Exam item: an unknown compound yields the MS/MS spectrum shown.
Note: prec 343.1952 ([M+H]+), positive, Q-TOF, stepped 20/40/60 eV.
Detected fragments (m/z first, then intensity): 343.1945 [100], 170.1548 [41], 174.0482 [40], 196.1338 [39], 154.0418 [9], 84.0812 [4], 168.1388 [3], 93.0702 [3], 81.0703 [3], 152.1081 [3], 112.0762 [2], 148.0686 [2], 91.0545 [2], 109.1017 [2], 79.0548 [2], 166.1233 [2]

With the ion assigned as [M+H]+, the free molecule has mass 343.1952 - 1.0073 = 342.1879.
37 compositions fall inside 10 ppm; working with C16H24F2N4O2 (+3.5 ppm; RDBE 6).
Peak-by-peak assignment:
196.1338 C11H18NO2+, loss of C5H7F2N3
174.0482 C6H6F2N3O+, loss of C10H19NO
170.1548 C10H20NO+, loss of C6H5F2N3O
168.1388 C10H18NO+, loss of C6H7F2N3O
84.0812 C5H10N+, loss of C11H15F2N3O2; tetrahydropyridinium (piperidine type)
Structural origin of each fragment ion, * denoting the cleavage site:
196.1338 *C(=O)N1CCCC(C2CCOCC2)C1
174.0482 *C(=O)Nc1ccn(CC(F)F)n1
170.1548 *N1CCCC(C2CCOCC2)C1
168.1388 *N1CCCC(C2CCOCC2)C1
We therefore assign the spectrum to FC(F)Cn1ccc(NC(=O)N2CCCC(C3CCOCC3)C2)n1, a compound of formula C16H24F2N4O2.
